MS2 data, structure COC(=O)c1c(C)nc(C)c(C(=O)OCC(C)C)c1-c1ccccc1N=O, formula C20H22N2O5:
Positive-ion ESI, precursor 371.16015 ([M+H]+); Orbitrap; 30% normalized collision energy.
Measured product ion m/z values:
**Dominant** 253.09763 [C15H13N2O2+], 254.10567 [C15H14N2O2+], 268.09720 [C16H14NO3+], 270.07541, 270.10120 [C15H14N2O3+], 284.09235 [C16H14NO4+], 326.13907 [C19H20NO4+]
**Intermediate** 254.08019, 256.08453 [C14H12N2O3+], 310.14447 [C19H20NO3+], 312.14713 [C18H20N2O3+], 315.09781 [C16H15N2O5+]
